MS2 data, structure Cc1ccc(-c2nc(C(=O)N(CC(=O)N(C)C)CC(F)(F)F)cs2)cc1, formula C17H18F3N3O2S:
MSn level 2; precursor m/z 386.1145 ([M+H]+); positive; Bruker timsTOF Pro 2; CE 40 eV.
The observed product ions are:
130.066:23 174.038:77[C10H8NS+] 202.033:999 204.030:53
CCS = 182.8
